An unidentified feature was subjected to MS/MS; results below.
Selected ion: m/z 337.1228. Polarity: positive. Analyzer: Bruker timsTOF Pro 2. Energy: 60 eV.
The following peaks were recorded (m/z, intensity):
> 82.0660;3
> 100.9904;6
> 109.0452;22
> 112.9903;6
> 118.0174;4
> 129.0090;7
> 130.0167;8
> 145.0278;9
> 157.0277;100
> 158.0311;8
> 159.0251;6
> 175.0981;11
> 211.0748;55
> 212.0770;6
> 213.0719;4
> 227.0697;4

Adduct [M+H]+ -> M = 337.1228 - 1.0073 = 336.1155 Da
Elemental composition C16H18ClFN4O (+0.6 ppm, RDBE 9), picked from 78 formulas within 10 ppm.
Identify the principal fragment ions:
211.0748 C9H12ClN4+, loss of C7H7FO
175.0981 C9H11N4+, loss of C7H8ClFO
157.0277 C5H6ClN4+, loss of C11H13FO
145.0278 C4H6ClN4+, loss of C12H13FO
130.0167 C4H5ClN3+, loss of C12H14FNO
112.9903 C4H2ClN2+, loss of C12H17FN2O
109.0452 C7H6F+, loss of C9H13ClN4O; fluorobenzyl
Name: [1-(6-amino-5-chloropyrimidin-4-yl)-3-[(4-fluorophenyl)methyl]pyrrolidin-3-yl]methanol; Formula: C16H18ClFN4O; SMILES: Nc1ncnc(N2CCC(CO)(Cc3ccc(F)cc3)C2)c1Cl
Any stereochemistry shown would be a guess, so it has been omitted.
